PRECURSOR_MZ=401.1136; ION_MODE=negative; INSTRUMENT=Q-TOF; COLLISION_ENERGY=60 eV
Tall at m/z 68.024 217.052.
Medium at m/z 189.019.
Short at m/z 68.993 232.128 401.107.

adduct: [M+HCOO]-
neutral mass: 356.1152
formula: C17H17ClN6O
fragments: 68.024 C2H2N3-
smiles: OC1(Cn2ccnn2)CCN(c2ccnc(-c3cccc(Cl)c3)n2)C1
